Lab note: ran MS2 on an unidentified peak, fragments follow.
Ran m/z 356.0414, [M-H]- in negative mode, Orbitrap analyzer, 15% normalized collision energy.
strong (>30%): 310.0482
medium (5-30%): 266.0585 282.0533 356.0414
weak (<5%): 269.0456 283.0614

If [M-H]- is correct, the neutral compound is 356.0414 + 1.0073 = 357.0487 Da.
Considering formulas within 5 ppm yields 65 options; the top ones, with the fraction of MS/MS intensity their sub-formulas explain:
C9H13ClFN5O7 -0.2 ppm, 97%
C17H11NO8 +0.6 ppm, 97%
C9H12F5NO8 +1.0 ppm, 97%
Parsimony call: C17H11NO8 (+0.6 ppm, RDBE 13) beats C9H12F5NO8, which covers the fragments equally but needs more heteroatom kinds.
The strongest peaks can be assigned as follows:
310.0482 C17H10O6-, loss of a nitro radical (NO2)
282.0533 C16H10O5-, loss of CNO3
269.0456 C15H9O5-, loss of C2HNO3
266.0585 C16H10O4-, loss of CNO4
Natural-product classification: Alkaloids; Tyrosine alkaloids; Aporphine alkaloids
Which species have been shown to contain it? Aristolochia pubescens, Aristolochia mollissima and others
Identified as Aristolochic acid d (C17H11NO8); SMILES: c12c(cc(C(=O)O)c3c([N+](=O)[O-])cc4c(OC)cc(O)cc4c13)OCO2
